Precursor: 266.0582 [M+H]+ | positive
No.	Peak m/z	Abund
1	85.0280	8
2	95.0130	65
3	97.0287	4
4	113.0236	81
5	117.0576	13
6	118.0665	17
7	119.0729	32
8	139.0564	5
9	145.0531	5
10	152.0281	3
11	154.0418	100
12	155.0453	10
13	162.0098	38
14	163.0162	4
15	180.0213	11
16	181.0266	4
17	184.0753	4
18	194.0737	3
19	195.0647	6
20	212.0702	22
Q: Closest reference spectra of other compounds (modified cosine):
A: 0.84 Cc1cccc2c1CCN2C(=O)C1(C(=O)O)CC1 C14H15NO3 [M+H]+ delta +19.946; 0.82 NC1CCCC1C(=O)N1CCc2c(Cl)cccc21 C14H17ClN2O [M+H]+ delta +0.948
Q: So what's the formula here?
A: C13H12ClNO3
Q: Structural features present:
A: carboxylic acid; amide; benzene ring; aryl chloride
Q: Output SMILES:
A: O=C(O)C1(C(=O)N2CCc3ccc(Cl)cc32)CC1
Q: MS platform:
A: Bruker timsTOF Pro 2
Q: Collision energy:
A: 40 eV
Q: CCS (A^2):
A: 155.6
